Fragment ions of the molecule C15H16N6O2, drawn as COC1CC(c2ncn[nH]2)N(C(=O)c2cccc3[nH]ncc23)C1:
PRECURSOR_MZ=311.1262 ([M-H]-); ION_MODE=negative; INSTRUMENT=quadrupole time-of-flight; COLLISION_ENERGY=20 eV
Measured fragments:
106.041 2 C5H4N3-
133.052 2 C6H5N4-
142.041 4 C8H4N3-
150.067 5 C7H8N3O-
160.052 47 C8H6N3O-
161.046 3 C7H5N4O-
172.051 2 C9H6N3O-
279.100 49 C14H11N6O-
311.126 100 C15H15N6O2-
